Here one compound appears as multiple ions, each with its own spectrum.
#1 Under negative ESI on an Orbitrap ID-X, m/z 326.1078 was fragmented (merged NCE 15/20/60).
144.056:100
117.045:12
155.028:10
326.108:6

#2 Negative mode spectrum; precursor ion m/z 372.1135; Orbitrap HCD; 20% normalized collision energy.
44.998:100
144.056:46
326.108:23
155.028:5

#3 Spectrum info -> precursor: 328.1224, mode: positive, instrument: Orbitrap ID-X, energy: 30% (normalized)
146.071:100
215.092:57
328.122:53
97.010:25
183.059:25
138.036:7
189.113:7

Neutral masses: 327.1151 from 326.1078 as [M-H]-; 327.1153 from 372.1135 as [M+HCOO]-; 327.1151 from 328.1224 as [M+H]+.
Formula	C16H17N5OS
Fragments	from the [M+HCOO]- precursor, 326.108 C16H16N5OS-; 155.028 C6H7N2OS-
Smiles	O=C(NCCn1cc(-c2ccncc2)cn1)NCc1cccs1
